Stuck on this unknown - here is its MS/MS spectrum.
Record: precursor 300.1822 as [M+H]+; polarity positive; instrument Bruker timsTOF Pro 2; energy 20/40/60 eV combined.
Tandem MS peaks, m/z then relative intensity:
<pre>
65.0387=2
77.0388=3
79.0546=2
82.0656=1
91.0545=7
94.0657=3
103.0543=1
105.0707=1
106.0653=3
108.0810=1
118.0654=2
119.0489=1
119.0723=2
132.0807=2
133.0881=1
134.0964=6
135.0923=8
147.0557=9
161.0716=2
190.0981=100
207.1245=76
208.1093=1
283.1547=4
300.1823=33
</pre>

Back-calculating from [M+H]+, 300.1822 - 1.0073 yields a neutral mass of 299.1749 Da.
16 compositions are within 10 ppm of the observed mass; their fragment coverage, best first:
C16H21N5O +1.0 ppm, 98%
C8H23ClFN9 +0.1 ppm, 83%
C9H26N5O4P +9.0 ppm, 76%
The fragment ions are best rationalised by C16H21N5O (delta +1.0 ppm, RDBE 9).
Going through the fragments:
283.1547 C16H19N4O+, loss of ammonia (H3N)
207.1245 C10H15N4O+, loss of C6H7N
190.0981 C10H12N3O+, loss of C6H10N2
147.0557 C8H7N2O+, loss of C8H15N3
135.0923 C8H11N2+, loss of C8H11N3O
134.0964 C9H12N+, loss of C7H10N4O
91.0545 C7H7+, loss of C9H15N5O
Suggested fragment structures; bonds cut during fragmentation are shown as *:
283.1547 *C(=O)c1cc(C2CCCN(CCc3ccccn3)C2)n[nH]1
207.1245 *CN1CCCC(c2cc(C(N)=O)[nH]n2)C1
190.0981 *CN1CCCC(c2cc(C(*)=O)[nH]n2)C1
The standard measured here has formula C16H21N5O and structure n1[nH]c(C(N)=O)cc1C1CCCN(CCc2ccccn2)C1.
